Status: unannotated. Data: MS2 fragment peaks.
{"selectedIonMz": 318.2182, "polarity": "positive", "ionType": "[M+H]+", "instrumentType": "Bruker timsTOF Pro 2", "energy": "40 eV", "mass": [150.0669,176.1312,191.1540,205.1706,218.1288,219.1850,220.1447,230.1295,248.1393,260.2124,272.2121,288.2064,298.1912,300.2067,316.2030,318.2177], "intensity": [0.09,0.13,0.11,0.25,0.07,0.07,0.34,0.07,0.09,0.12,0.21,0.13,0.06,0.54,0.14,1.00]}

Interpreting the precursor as [M+H]+ gives M = 318.2182 - 1.0073, i.e. 317.2109 Da.
How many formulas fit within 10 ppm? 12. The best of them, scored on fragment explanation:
C18H27N3O2 +1.9 ppm, 97%
C16H32NO3P -3.3 ppm, 96%
C17H32ClNO2 -3.9 ppm, 85%
Equal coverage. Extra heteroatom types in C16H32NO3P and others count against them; C18H27N3O2 stands (+1.9 ppm, RDBE 7).
Going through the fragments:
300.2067 C18H26N3O+, loss of water (H2O)
288.2064 C17H26N3O+, loss of formaldehyde (CH2O)
272.2121 C17H26N3+, loss of CH2O2
260.2124 C16H26N3+, loss of C2H2O2
248.1393 C13H18N3O2+, loss of C5H10
220.1447 C12H18N3O+, loss of C6H10O
218.1288 C12H16N3O+, loss of C6H12O
176.1312 C11H16N2+, loss of C7H12NO2
150.0669 C7H8N3O+, loss of C11H20O
Structural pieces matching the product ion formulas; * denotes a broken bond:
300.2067 *CCC(NC(=O)c1ccnc(N2CCCC(C)C2)c1)C(*)(C)C
288.2064 *CC(NC(=O)c1ccnc(N2CCCC(C)C2)c1)C(*)(C)C
220.1447 *NC(=O)c1ccnc(N2CCCC(C)C2)c1
218.1288 *NC(=O)c1ccnc(N2CCCC(C)C2)c1
Answer: N-(2,2-dimethyloxolan-3-yl)-2-(3-methylpiperidin-1-yl)pyridine-4-carboxamide; C18H27N3O2; CC1CCCN(c2cc(C(=O)NC3CCOC3(C)C)ccn2)C1
Stereochemistry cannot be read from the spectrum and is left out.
